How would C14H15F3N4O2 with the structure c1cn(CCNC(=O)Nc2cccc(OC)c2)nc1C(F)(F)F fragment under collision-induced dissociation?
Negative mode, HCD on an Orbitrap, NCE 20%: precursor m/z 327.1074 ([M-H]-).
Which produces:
peak_list:
  204.0378: 46
  135.0167: 100
  122.0604: 45
  107.0370: 15
  41.9980: 7  # CNO-
